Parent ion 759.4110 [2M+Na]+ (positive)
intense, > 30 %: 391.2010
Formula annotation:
C22H28N2O3
Which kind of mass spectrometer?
Bruker timsTOF Pro 2
Which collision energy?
stepped 20/40/60 eV
CCS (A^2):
276.2
